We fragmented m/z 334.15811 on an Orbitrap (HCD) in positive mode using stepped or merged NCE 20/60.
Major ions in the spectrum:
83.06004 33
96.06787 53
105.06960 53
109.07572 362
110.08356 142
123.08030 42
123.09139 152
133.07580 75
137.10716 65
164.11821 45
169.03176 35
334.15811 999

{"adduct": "[M+H]+", "fragments": "164.11821 C9H14N3+, 137.10716 C8H13N2+, 133.07580 C8H9N2+, 123.09139 C7H11N2+, 110.08356 C6H10N2+, 109.07572 C6H9N2+, 105.06960 C8H9+, 96.06787 C5H8N2+", "formula": "C17H23N3O2S", "rdbe": "8", "groups": "sulfonamide, benzene ring, piperidine, imidazole", "smiles": "Cc1ccc(S(=O)(=O)N2CCC(c3cncn3C)CC2)cc1C"}
